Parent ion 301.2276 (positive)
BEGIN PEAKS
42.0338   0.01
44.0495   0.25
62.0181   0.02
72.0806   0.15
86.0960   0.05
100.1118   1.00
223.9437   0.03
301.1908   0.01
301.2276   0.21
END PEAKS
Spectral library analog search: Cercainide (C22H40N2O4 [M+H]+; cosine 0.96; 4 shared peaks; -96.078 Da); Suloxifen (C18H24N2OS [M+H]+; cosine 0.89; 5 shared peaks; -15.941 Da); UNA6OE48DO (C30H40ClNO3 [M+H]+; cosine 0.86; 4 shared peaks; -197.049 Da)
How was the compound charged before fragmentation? [M+H]+
Formula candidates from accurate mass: C19H28N2O (+0.5 ppm), C9H26F2N8O (+1.9 ppm), C16H29FN2O2 (-3.3 ppm), C14H28F4N2 (+4.9 ppm), C17H33O2P (-5.0 ppm)
Predicted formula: C19H28N2O
Composition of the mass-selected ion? C19H29N2O+
Top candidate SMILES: CCN(CC)C(C)C(=O)Nc1c2c(cc3c1CCC3)CCC2
Instrument: Orbitrap ID-X, MSn scans merged into one pseudo-MS2
Collision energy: merged NCE 20/30/40/60
